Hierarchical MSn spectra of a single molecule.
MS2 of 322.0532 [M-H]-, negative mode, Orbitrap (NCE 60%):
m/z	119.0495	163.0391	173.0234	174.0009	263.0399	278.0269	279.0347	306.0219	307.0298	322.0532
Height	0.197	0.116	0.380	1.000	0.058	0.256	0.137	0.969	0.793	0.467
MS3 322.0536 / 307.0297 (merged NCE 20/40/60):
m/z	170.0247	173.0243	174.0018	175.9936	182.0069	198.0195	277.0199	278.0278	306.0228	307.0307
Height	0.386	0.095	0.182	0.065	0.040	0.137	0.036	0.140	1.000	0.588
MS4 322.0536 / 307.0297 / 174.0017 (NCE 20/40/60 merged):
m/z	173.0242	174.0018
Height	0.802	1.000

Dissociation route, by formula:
C18H12NO3S-, minus CH3 gives C17H9NO3S-
{"formula": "C18H13NO3S", "smiles": "CCc1cc2c(=O)c(-c3nc4ccccc4s3)coc2cc1O"}
